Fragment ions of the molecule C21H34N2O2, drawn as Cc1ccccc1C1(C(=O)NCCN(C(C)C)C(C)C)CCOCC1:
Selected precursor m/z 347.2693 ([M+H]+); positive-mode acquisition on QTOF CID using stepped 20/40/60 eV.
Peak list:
High, over 30%: 131.086 [C10H11+], 246.149 [C15H20NO2+], 347.270 [C21H35N2O2+]
Mid, 5 to 30%: 91.055 [C7H7+], 105.071 [C8H9+], 117.071 [C9H9+], 119.087 [C9H11+], 142.079 [C11H10+], 145.102 [C11H13+], 157.102 [C12H13+], 175.113 [C12H15O+]
Low, up to 5%: 83.050 [C5H7O+], 102.129 [C6H16N+], 115.055 [C9H7+], 124.077 [C7H10NO+], 129.071 [C10H9+]
